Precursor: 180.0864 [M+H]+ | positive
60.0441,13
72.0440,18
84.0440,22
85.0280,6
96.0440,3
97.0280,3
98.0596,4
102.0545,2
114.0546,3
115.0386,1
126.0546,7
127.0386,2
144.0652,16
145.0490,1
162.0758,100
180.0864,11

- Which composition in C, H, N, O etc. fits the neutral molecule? C6H13NO5
- Elemental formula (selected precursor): C6H14NO5+
- Major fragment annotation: 162.0758 C6H12NO4+, 144.0652 C6H10NO3+, 84.0440 C4H6NO+, 72.0440 C3H6NO+, 60.0441 C2H6NO+
- What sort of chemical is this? Organic oxygen compounds > Organooxygen compounds > Carbohydrates and carbohydrate conjugates
- Which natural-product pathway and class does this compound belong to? Carbohydrates; Aminosugars and aminoglycosides
- What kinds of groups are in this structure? aldehyde; alcohol; primary amine
- Connectivity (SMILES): C(O)C(O)C(O)C(O)C(N)C=O
- Identified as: 2-Amino-2-deoxymannose
- Instrument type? Orbitrap ID-X
- Energy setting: NCE 15%
